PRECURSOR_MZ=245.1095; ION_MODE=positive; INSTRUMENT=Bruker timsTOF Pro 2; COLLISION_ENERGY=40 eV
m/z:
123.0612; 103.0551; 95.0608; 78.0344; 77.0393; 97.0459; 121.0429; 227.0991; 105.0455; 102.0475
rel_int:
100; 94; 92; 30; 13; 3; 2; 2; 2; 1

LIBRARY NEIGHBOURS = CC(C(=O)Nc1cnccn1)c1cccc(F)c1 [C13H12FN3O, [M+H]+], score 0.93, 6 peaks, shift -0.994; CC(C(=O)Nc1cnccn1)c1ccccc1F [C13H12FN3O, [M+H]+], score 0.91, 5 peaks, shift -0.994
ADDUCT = [M+H]+
FORMULA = C14H13FN2O
FRAGMENTS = 123.0612 C8H8F+; 95.0608 C5H7N2+
GROUPS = amide, benzene ring, pyridine, aryl fluoride
SMILES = CC(C(=O)Nc1ccccn1)c1cccc(F)c1
